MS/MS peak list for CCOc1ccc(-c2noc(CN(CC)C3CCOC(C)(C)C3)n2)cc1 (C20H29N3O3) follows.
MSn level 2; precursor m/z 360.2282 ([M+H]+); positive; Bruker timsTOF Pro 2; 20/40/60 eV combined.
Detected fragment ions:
170.1543:100[C10H20NO+] 114.0915:74[C6H12NO+] 85.0650:13[C5H9O+] 86.0966:12[C5H12N+] 113.0961:6[C7H13O+] 83.0857:5[C6H11+]
CCS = 198.6
